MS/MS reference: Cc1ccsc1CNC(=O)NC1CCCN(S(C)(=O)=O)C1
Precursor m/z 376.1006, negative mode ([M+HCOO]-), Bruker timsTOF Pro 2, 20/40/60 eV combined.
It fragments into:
{78.986, 7} (CH3O2S-)
{93.997, 12} (CH4NO2S-)
{97.013, 4} (C5H5S-)
{97.015, 5}
{177.070, 52} (C6H13N2O2S-)
{203.050, 6} (C7H11N2O3S-)
{330.095, 100} (C13H20N3O3S2-)
